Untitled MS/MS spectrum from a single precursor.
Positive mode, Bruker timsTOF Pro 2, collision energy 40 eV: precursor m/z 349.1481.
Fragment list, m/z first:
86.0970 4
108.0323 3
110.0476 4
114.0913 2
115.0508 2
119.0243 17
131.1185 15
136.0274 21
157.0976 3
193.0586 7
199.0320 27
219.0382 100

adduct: [M+H]+
formula: C14H19F3N4O3
smiles: CCCNC(=O)C(C)NC(=O)Nc1ccc(OCC(F)(F)F)nc1
